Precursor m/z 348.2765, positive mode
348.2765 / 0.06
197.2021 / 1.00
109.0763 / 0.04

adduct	[M+H]+
candidate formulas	C16H34FN5O2 (-1.2 ppm), C19H33N5O (+2.1 ppm), C18H38ClN3O (-3.2 ppm), C19H41NS2 (+3.4 ppm), C16H37N5OS (-7.7 ppm); 8 CHNOPSFCl formulas within 10 ppm
formula	C19H33N5O
smiles	CC(NC(=O)N1CCCN(CC2CCCCC2)CC1)c1ccn(C)n1
instrument	Bruker timsTOF Pro 2
collision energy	20 eV
ccs	185.4
